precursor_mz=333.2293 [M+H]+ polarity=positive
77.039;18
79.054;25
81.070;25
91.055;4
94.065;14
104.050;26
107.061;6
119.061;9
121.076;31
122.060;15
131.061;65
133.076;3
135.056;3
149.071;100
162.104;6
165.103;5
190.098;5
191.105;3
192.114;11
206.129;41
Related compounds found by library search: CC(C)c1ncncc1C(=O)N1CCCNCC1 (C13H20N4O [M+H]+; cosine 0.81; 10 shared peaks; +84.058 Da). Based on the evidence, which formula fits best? C18H28N4O2. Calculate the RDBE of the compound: 7. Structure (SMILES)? CC(C)c1ncncc1C(=O)N1CCN(C)C2(CCOCC2)CC1. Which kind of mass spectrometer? Bruker timsTOF Pro 2. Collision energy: 60 eV. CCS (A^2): 179.8.
